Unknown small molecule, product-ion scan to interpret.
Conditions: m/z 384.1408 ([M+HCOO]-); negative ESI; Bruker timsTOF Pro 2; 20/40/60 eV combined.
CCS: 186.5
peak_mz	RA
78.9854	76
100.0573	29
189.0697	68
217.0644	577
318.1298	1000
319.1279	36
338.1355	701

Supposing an [M+HCOO]- ion, M works out to 384.1408 - 44.9982 = 339.1426 Da.
Mass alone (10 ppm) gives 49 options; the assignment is C13H23F2N3O3S, error -0.7 ppm, RDBE 3.
With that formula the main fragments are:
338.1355 C13H22F2N3O3S-, loss of formic acid from the adduct (CH2O2)
318.1298 C13H21FN3O3S-, loss of CH3FO2
78.9854 CH3O2S-, loss of C13H21F2N3O3
Each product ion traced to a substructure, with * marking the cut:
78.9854 *S(C)(=O)=O
ID: CS(=O)(=O)N1CCC(CNC(=O)N2CCCC2C(F)F)CC1  FORMULA: C13H23F2N3O3S
